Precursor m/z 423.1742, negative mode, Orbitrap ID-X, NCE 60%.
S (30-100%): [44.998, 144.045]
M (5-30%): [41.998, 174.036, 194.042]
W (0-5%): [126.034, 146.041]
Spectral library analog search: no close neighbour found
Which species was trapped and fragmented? [M+HCOO]-
Monoisotopic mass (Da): 378.1755
Deduce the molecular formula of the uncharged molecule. C20H24F2N2O3
Elemental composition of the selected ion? C21H25F2N2O5-
Compound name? HPGDS inhibitor 2
What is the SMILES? CC(C)(O)C1CCC(NC(=O)c2cnc3cc(OC(F)F)ccc3c2)CC1
